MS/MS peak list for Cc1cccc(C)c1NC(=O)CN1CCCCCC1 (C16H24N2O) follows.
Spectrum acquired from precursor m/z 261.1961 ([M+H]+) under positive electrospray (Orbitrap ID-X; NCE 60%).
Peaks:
high [above 30% of base peak] | 112.112 [C7H14N+] / 58.065 [C3H8N+]
mid [5-30%] | 55.054 [C4H7+]
low [below 5%] | 44.049 [C2H6N+]
